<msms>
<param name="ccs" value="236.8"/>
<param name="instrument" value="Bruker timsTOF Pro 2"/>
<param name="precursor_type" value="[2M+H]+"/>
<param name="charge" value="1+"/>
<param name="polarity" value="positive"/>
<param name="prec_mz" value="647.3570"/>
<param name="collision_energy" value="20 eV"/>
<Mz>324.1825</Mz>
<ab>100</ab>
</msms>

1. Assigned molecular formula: C18H21N5O
2. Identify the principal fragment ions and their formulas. 324.1825 C18H22N5O+
3. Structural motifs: tertiary amine; nitrile; benzene ring; morpholine
4. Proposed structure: C1COC(c2cccc(C#N)c2)CN1Cc1nnc(C2CC2)n1C
